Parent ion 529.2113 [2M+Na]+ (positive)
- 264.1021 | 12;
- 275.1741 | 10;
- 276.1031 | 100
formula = C13H16FNO3
instrument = Bruker timsTOF Pro 2
collision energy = 40 eV
ccs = 220.8
